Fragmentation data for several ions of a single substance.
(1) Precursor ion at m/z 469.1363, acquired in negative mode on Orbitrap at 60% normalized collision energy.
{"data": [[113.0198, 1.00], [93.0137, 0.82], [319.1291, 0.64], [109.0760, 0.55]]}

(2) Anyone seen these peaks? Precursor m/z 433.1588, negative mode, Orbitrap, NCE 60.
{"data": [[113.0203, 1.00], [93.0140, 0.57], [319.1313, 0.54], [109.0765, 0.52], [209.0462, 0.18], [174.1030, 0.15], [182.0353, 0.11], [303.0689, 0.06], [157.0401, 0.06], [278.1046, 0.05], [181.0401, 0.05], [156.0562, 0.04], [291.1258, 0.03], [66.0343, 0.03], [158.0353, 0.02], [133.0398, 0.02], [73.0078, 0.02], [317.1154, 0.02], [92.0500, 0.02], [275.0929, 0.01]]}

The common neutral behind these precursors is 434.1669 from 469.1363 as [M+Cl]-; 434.1661 from 433.1588 as [M-H]-.
1. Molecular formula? C23H20F2N6O
2. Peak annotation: from the [M-H]- precursor, 319.1313 C17H15N6O-, 209.0462 C11H5N4O-, 113.0203 C6H3F2-, 109.0765 C6H9N2-, 93.0140 C6H2F-
3. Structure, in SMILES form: Cc1nn(-c2ccc(Nc3ccc(NC(=O)c4c(F)cccc4F)cc3)nn2)c(C)c1C
